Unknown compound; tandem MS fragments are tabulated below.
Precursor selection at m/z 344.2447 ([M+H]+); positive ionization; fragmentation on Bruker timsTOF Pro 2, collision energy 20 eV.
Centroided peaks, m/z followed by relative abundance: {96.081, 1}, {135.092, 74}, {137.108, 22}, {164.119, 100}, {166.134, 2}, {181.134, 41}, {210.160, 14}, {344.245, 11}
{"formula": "C19H29N5O", "smiles": "CCn1cc(C2OCCCC2CNC(C)c2cnc(C)nc2C)cn1"}
